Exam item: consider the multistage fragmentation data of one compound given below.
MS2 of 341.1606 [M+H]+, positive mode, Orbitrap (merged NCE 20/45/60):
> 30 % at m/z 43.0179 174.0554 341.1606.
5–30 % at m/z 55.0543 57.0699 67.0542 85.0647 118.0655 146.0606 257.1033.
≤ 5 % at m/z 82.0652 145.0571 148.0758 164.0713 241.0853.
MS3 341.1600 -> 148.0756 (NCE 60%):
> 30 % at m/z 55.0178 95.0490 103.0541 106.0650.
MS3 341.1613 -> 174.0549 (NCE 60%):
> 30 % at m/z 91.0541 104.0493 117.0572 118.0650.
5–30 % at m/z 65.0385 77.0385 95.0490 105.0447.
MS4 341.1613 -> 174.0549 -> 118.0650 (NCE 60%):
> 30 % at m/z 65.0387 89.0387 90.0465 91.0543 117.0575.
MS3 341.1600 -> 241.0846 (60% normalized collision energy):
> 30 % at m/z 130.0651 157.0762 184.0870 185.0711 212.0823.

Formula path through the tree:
C18H21N4O3+ -(C9H11N3O2)-> C9H10NO+
C18H21N4O3+ -(C8H13N3O)-> C10H8NO2+ -(C2O2)-> C8H8N+
C18H21N4O3+ -(C5H10NO)-> C13H11N3O2+
Q: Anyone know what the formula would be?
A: C18H20N4O3
Q: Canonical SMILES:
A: O=C1CCc2cc(C(=O)Nc3cnn(CC4CCCO4)c3)ccc2N1
